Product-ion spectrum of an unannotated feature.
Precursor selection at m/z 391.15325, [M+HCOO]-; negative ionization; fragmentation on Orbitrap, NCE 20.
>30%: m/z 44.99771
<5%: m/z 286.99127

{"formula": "C16H19FN6O2", "smiles": "Cc1nnnn1-c1ccc(C(=O)N2CCCC2C(=O)N(C)C)c(F)c1"}
